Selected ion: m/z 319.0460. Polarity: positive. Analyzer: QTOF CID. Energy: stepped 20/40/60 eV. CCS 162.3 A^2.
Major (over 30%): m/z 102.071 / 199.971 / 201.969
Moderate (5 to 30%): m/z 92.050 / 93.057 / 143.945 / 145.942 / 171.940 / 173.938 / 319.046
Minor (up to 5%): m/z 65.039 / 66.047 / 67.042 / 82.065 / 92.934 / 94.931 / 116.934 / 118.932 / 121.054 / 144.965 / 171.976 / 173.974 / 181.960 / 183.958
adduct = [M+H]+
formula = C12H16BrFN2O2
groups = amide; alcohol; pyrrolidine; aryl bromide
smiles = C1C(F)CN(C(=O)c2cc(Br)cn2CC)C1CO
